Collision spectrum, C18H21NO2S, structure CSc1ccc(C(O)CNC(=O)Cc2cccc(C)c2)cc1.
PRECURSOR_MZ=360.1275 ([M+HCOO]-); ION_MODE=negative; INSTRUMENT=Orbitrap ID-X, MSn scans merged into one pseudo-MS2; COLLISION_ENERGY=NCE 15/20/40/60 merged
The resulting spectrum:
strong (>30%): 44.9977
medium (5-30%): 41.9983 105.0710 137.0066 180.0487 190.0872 208.0435 314.1219
